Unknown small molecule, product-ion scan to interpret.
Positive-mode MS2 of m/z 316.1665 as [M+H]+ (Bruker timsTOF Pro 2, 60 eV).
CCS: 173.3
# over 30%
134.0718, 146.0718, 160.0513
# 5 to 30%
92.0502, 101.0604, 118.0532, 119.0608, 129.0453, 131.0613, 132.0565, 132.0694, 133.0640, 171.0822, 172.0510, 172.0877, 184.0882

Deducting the [M+H]+ adduct from the precursor gives 316.1665 - 1.0073 = 315.1592 Da.
Within 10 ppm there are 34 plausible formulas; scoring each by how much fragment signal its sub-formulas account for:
C17H21N3O3 +3.0 ppm, 100%
C15H18FN7 -4.9 ppm, 78%
C10H18FN9O2 +7.9 ppm, 73%
Only C17H21N3O3 explains m/z 160.0513, assigning it to C8H6N3O+; C15H18FN7 does not.
Scoring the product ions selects C17H21N3O3 (mass error +3.0 ppm, RDBE 9).
Breaking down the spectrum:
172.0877 C10H10N3+, loss of C7H12O3
160.0513 C8H6N3O+, loss of C9H16O2
146.0718 C8H8N3+, loss of C9H14O3
134.0718 C7H8N3+, loss of C10H14O3
119.0608 C7H7N2+, loss of C10H15NO3
Fragment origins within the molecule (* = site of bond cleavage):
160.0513 *C(=O)Nc1nc2ccccc2n1*
146.0718 *Cn1c(N*)nc2ccccc21
134.0718 *Nc1nc2ccccc2n1*
119.0608 *c1nc2ccccc2n1*
Solution: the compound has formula C17H21N3O3 and SMILES CC1OCCOC1C(=O)Nc1nc2ccccc2n1CC1CC1.
